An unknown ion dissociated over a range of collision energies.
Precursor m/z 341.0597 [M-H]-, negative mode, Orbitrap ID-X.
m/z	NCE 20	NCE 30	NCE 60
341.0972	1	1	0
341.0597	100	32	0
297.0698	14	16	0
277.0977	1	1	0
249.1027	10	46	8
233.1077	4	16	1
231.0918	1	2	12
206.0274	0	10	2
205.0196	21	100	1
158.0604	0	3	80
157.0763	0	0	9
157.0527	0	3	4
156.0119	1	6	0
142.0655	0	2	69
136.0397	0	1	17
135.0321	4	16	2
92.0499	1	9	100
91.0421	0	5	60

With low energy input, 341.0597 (C17H13N2O4S-) is the prominent product ion; with high energy input, 92.0499 (C6H6N-) is.
FRAGMENTS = 297.0698 C16H13N2O2S-; 205.0196 C10H7NO2S-; 142.0655 C10H8N-; 136.0397 C7H6NO2-; 135.0321 C7H5NO2-; 92.0499 C6H6N-; 91.0421 C6H5N-
FORMULA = C17H14N2O4S
SMILES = Cc1cc(S(=O)(=O)Nc2cccc(C(=O)O)c2)c2ncccc2c1
NAME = 3-(6-methylquinoline-8-sulfonamido)benzoic acid
